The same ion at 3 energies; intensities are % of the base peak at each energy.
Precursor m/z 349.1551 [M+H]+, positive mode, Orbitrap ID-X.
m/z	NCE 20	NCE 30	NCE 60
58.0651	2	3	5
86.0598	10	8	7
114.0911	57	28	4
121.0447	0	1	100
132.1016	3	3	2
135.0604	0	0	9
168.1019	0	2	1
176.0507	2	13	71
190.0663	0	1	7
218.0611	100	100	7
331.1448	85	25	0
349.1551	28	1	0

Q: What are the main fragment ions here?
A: 331.1448 C18H20FN2O3+; 218.0611 C12H9FNO2+; 176.0507 C10H7FNO+; 114.0911 C6H12NO+; 86.0598 C4H8NO+
Q: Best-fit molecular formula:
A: C18H21FN2O4
Q: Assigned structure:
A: C1CN(C(=O)CCc2ncc(-c3ccccc3F)o2)C(CCO)CO1
